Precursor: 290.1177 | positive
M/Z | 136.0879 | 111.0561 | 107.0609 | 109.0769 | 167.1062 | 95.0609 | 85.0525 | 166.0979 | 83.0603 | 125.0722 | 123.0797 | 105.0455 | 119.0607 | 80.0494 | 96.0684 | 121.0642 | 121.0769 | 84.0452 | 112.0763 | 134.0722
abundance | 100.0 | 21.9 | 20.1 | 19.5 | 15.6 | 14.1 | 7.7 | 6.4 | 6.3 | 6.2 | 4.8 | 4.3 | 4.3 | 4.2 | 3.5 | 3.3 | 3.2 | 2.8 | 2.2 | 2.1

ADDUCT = [M+H]+
NEUTRAL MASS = 289.1096
CANDIDATE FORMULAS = C11H17ClFN5O (-0.5 ppm), C14H18F3NS (-2.7 ppm), C11H19N3O4S (+2.8 ppm), C13H21Cl2N3 (-2.9 ppm); 33 CHNOPSFCl formulas within 10 ppm
FORMULA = C11H19N3O4S
FRAGMENTS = 136.0879 C7H10N3+; 111.0561 C5H7N2O+; 109.0769 C6H9N2+; 107.0609 C6H7N2+; 95.0609 C5H7N2+
SMILES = COCCS(=O)(=O)N1CCOC(c2cnn(C)c2)C1
INSTRUMENT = Bruker timsTOF Pro 2
COLLISION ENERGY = 40 eV
CCS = 164.0
